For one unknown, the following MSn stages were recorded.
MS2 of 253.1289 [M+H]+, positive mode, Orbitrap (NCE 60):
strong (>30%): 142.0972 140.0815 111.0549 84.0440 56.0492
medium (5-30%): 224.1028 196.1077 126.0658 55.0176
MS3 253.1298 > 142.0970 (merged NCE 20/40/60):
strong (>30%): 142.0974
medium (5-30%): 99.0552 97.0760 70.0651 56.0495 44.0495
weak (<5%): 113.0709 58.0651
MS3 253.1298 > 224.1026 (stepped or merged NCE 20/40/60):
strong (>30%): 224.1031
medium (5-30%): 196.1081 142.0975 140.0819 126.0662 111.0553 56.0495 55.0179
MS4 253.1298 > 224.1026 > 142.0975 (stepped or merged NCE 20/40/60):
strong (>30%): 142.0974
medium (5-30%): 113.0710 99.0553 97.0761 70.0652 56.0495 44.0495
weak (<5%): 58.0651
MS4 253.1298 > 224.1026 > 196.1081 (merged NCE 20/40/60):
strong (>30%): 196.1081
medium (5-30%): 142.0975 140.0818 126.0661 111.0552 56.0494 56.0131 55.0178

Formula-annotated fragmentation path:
C11H17N4O3+ -(C5H5NO2)-> C6H12N3O+
C11H17N4O3+ -(CH3N)-> C10H14N3O3+ -(C4H2O2)-> C6H12N3O+
C11H17N4O3+ -(CH3N)-> C10H14N3O3+ -(CO)-> C9H14N3O2+
1. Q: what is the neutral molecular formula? C11H16N4O3
2. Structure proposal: O=C1CC(C(=O)N2CCN3C(=O)NCC3C2)CN1
